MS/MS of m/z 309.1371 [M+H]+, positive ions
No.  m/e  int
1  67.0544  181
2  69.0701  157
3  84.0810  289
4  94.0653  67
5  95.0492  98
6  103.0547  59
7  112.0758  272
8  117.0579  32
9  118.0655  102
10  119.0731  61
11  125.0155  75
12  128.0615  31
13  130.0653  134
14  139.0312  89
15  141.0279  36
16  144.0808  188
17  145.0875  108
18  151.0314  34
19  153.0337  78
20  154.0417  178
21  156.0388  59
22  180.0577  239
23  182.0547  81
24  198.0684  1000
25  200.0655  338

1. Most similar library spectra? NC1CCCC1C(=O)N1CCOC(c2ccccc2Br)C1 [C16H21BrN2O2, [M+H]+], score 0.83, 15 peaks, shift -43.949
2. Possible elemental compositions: C9H20F4N4OS (+1.4 ppm), C13H22ClFN2O3 (-1.5 ppm), C16H21ClN2O2 (+2.2 ppm), C9H17F5N4O2 (+8.6 ppm), C13H25ClN2O2S (-8.8 ppm); 35 CHNOPSFCl formulas within 10 ppm
3. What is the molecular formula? C16H21ClN2O2
4. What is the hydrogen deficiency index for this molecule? 7
5. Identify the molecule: 2-[2-(2-chlorophenyl)morpholine-4-carbonyl]cyclopentan-1-amine
6. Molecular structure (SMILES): NC1CCCC1C(=O)N1CCOC(c2ccccc2Cl)C1
7. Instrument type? Bruker timsTOF Pro 2
8. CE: 40 eV
9. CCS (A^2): 173.3
